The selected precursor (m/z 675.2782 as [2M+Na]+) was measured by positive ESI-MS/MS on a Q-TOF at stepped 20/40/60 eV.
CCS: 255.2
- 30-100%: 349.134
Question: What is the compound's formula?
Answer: C16H20F2N2O3
